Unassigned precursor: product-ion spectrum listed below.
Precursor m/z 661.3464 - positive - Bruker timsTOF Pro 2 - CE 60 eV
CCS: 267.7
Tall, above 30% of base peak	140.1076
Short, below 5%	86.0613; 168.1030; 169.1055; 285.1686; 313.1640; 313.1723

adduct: [2M+H]+
formula: C17H22N4O3
smiles: Cc1ccc(-c2cc(NC(=O)C(C(C)C)N3CCCC3=O)[nH]n2)o1
